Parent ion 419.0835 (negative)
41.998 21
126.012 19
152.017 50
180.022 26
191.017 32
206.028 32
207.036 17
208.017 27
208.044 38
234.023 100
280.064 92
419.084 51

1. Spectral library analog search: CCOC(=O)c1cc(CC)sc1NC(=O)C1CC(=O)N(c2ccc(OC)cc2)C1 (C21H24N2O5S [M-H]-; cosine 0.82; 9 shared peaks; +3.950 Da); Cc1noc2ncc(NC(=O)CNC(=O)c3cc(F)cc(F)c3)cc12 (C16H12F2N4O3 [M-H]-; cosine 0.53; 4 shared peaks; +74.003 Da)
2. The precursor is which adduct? [M-H]-
3. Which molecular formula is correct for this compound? C20H21ClN2O4S
4. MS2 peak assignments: 280.064 C13H14NO4S-; 234.023 C11H8NO3S-; 152.017 C7H6NOS-
5. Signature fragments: 41.998 = cyanate
6. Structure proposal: CCOC(=O)c1c(NC(=O)C2CC(=O)N(c3ccc(Cl)cc3)C2)sc(C)c1C
7. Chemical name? ethyl 2-({[1-(4-chlorophenyl)-5-oxopyrrolidin-3-yl]carbonyl}amino)-4,5-dimethylthiophene-3-carboxylate
8. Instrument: Orbitrap ID-X, MSn scans merged into one pseudo-MS2
9. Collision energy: stepped or merged NCE 20/30/40/60
